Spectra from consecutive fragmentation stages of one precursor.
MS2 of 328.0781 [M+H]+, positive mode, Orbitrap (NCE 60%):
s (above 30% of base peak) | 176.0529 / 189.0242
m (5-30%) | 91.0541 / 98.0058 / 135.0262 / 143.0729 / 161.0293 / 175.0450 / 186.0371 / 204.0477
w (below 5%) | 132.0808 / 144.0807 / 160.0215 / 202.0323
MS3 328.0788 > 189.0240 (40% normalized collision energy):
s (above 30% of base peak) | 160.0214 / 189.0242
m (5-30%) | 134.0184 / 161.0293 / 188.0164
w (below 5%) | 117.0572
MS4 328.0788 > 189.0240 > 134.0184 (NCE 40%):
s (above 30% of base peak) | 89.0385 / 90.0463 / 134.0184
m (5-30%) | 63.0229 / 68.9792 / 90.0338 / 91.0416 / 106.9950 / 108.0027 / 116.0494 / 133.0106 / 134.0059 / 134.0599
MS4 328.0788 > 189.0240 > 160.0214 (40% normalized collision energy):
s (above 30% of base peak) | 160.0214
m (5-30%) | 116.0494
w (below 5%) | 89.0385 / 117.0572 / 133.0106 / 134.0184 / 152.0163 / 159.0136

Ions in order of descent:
C13H18N3O3S2+ -(C3H11N2O2S)-> C10H7NOS+ -(C2HNO)-> C8H6S+
C13H18N3O3S2+ -(C3H11N2O2S)-> C10H7NOS+ -(CHO)-> C9H6NS+
{"formula": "C13H17N3O3S2", "smiles": "Cc1ccc(C)n1-c1sccc1C(=O)NCCS(N)(=O)=O"}
